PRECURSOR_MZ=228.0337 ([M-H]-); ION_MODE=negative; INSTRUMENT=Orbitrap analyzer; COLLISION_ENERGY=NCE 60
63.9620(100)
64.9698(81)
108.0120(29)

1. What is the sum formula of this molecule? C9H11NO4S
2. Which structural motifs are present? carboxylic acid; sulfonamide; benzene ring
3. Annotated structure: CN(C)S(=O)(=O)c1cccc(C(=O)O)c1
